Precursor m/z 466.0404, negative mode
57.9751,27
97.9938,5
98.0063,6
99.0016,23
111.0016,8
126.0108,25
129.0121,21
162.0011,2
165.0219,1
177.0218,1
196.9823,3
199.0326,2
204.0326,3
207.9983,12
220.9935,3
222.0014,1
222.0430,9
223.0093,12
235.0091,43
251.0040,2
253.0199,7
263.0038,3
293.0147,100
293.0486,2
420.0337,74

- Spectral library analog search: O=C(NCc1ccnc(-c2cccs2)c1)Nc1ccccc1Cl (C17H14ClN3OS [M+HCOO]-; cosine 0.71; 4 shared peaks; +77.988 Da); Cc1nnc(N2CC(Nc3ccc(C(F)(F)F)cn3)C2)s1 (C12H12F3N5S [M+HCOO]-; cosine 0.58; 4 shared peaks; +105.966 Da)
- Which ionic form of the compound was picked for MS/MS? [M+HCOO]-
- Possible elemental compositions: C11H16F4N5O2PS2 (+0.7 ppm), C19H17Cl2N3O2S (+0.8 ppm), C12H16ClF3N3O6P (+1.1 ppm), C13H21ClFNO7S2 (-2.4 ppm), C17H16ClN5O2S2 (-2.8 ppm); 135 CHNOPSFCl formulas within 5 ppm
- Formula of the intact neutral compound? C19H17Cl2N3O2S
- Formula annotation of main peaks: 420.0337 C19H16Cl2N3O2S-; 111.0016 C4H3N2S-; 99.0016 C3H3N2S-; 97.9938 C3H2N2S-; 57.9751 CNS-
- Deduced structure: c1(NC(=O)CSc2ncc(CO)n2Cc2ccc(Cl)cc2)cccc(Cl)c1
- MS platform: Orbitrap ID-X
- Which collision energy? stepped or merged NCE 15/20/60
